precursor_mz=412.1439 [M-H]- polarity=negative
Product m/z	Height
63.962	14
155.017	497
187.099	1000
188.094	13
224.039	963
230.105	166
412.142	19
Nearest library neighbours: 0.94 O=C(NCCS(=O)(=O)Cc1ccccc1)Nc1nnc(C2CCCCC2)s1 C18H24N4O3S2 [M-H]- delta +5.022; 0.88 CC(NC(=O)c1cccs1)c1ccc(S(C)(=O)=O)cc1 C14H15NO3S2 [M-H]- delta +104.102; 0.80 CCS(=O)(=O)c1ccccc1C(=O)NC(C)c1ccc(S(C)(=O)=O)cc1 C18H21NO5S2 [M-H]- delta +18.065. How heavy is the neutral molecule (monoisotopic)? 413.1522. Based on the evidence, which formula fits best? C20H23N5O3S. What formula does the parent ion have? C20H22N5O3S-. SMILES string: c1cccc(CS(=O)(=O)CCNC(=O)Nc2ccc(-n3nc(C)cc3C)nc2)c1. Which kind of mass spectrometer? Bruker timsTOF Pro 2. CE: 20 eV. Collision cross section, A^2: 202.5.
